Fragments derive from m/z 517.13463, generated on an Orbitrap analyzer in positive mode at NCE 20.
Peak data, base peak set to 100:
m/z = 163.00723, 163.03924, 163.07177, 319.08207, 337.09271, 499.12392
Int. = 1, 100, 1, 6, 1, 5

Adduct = [M+H]+
Fragments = 499.12392 C25H23O11+; 319.08207 C16H15O7+; 163.03924 C9H7O3+
Diagnostic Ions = 163.03924 = caffeoyl acylium
Formula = C25H24O12
Class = Organooxygen compounds / Alcohols and polyols
Smiles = O(C(=O)C=Cc1ccc(O)c(O)c1)C1CC(O)(C(=O)O)CC(OC(=O)C=Cc2ccc(O)c(O)c2)C1O
Name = Dicaffeoylquinic acid
